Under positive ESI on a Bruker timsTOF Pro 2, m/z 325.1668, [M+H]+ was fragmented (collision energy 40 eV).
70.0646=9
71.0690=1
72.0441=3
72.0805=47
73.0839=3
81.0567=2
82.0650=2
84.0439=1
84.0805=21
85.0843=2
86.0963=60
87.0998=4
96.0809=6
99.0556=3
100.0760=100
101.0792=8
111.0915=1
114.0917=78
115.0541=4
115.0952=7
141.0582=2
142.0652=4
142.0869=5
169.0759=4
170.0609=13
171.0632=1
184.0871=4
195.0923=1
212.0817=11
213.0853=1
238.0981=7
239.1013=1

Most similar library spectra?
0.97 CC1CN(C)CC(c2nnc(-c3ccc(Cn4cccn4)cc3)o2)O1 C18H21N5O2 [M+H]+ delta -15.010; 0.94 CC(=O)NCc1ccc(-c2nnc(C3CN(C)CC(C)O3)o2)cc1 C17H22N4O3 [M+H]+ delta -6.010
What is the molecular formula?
C18H20N4O2
Which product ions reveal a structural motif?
100.0760 = methylene-morpholinium
Propose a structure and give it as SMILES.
CC1CN(C)CC(c2nnc(-c3ccc(C4(C#N)CC4)cc3)o2)O1
